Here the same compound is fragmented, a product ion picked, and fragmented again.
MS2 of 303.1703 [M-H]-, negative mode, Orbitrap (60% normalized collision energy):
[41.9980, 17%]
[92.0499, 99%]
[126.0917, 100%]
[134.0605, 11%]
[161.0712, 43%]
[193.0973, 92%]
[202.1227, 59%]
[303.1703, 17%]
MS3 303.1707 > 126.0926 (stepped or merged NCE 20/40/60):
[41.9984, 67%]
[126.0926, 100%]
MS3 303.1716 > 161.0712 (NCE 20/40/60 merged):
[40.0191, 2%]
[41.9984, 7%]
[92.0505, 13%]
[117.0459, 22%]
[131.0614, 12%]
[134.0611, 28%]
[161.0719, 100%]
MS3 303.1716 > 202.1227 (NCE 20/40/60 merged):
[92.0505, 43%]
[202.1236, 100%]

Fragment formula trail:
C17H23N2O3- -(C10H11NO2)-> C7H12NO-
C17H23N2O3- -(C8H14O2)-> C9H9N2O-
C17H23N2O3- -(C4H7NO2)-> C13H16NO-
{"formula": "C17H24N2O3", "smiles": "C1CCCC(C(=O)Nc2cccc(C(=O)NCCOC)c2)C1"}
